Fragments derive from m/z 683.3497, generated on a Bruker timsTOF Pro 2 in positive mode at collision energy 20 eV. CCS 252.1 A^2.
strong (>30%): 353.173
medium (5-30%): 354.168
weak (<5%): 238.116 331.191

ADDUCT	[2M+Na]+
FORMULA	C16H22N6O2
